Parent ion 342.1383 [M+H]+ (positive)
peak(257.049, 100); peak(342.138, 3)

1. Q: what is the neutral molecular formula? C17H19N5OS
2. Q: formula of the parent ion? C17H20N5OS+
3. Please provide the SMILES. n1c(SCC(=O)N2CCCCC2)nnc2c3ccccc3n(C)c12
4. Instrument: Orbitrap ID-X
5. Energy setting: NCE 15%
